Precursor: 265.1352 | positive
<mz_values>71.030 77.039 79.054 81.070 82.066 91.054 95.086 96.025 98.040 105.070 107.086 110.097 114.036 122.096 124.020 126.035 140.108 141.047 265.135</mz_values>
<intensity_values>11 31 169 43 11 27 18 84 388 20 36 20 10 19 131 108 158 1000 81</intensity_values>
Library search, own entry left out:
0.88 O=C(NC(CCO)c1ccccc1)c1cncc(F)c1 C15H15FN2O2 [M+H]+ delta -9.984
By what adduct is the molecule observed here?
[M+H]+
Neutral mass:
264.1274
Provide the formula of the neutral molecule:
C14H17FN2O2
Ring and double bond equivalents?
7
Inferred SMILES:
O=C(NC1C2CCC(C2)C1CO)c1cncc(F)c1
Instrument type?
Bruker timsTOF Pro 2
Collision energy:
40 eV
Collision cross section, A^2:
166.1
